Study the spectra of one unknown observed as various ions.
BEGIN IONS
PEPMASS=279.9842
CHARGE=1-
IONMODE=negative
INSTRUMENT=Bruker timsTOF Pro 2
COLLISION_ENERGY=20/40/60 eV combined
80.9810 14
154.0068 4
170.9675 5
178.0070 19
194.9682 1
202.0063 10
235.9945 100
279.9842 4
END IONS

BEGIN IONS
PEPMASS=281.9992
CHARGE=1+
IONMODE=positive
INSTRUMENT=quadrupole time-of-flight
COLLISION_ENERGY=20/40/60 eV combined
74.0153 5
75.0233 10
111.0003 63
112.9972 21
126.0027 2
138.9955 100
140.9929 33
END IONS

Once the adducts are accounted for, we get 280.9915 from 279.9842 as [M-H]-, 280.9919 from 281.9992 as [M+H]+.
Composition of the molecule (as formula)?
C12H8ClNO3S
Note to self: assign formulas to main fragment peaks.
from the [M-H]- precursor, 235.9945 C11H7ClNOS-, 154.0068 C7H5ClNO-, 80.9810 C4HS-
SMILES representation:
O=C(O)c1csc(NC(=O)c2ccc(Cl)cc2)c1
